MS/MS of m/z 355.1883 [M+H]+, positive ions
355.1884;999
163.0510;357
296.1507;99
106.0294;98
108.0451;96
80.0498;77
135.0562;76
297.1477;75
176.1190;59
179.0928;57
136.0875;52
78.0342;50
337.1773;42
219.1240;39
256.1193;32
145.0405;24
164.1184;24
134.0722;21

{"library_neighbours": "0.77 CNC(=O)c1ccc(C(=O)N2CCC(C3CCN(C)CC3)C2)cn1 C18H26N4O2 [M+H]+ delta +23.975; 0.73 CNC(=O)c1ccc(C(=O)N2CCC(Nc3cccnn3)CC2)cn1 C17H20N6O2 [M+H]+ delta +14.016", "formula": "C18H22N6O2", "fragments": "296.1507 C16H18N5O+, 163.0510 C8H7N2O2+, 108.0451 C6H6NO+, 106.0294 C6H4NO+, 80.0498 C5H6N+", "name": "5-[3-(4-cyclopropyl-4H-1,2,4-triazol-3-yl)piperidine-1-carbonyl]-N-methylpyridine-2-carboxamide", "smiles": "CNC(=O)c1ccc(C(=O)N2CCCC(c3nncn3C3CC3)C2)cn1", "instrument": "Bruker timsTOF Pro 2", "collision_energy": "20/40/60 eV combined", "ccs": "190.8"}
